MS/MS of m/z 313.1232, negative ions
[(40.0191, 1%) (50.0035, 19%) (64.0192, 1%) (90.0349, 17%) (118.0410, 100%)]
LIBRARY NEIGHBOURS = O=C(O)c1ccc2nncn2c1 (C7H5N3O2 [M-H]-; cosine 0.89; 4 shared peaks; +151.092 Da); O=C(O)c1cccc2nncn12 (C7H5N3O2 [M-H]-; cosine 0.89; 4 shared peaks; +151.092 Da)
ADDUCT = [M-H]-
FORMULA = C15H18N6S
PRECURSOR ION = C15H17N6S-
FRAGMENTS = 118.0410 C6H4N3-
SMILES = S=c1[nH]nc(Cn2nnc3ccccc32)n1C1CCCCC1
NAME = 5-(1H-1,2,3-benzotriazol-1-ylmethyl)-4-cyclohexyl-2,4-dihydro-3H-1,2,4-triazole-3-thione
INSTRUMENT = Orbitrap ID-X, MSn scans merged into one pseudo-MS2
COLLISION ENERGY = merged NCE 20/30/40/60
